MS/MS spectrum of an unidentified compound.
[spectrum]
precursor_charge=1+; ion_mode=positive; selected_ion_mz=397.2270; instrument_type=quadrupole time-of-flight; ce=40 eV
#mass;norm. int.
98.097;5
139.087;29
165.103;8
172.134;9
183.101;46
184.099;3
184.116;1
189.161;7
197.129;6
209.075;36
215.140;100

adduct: [M+H]+
formula: C19H32N4O3S
smiles: COCC(O)CN1CCC(NC(=O)Nc2nc3c(s2)CCCCCC3)CC1
name: 3-{4H,5H,6H,7H,8H,9H-cycloocta[d][1,3]thiazol-2-yl}-1-[1-(2-hydroxy-3-methoxypropyl)piperidin-4-yl]urea
